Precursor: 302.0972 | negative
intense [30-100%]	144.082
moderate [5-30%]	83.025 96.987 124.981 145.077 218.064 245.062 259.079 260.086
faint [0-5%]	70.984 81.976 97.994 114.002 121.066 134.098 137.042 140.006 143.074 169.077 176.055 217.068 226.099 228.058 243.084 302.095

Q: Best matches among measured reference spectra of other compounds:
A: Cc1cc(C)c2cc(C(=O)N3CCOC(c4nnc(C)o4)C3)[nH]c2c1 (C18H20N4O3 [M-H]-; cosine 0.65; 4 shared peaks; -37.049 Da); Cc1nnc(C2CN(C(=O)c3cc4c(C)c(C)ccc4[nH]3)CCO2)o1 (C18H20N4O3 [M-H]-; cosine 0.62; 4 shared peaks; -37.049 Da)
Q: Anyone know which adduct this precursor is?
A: [M-H]-
Q: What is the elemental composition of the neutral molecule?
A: C15H17N3O2S
Q: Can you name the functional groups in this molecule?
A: amide; benzene ring; thiazole
Q: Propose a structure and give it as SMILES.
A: CC(=O)Nc1nc(C(=O)N(C)c2cc(C)cc(C)c2)cs1
Q: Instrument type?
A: Bruker timsTOF Pro 2
Q: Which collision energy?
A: 40 eV
Q: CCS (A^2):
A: 175.8
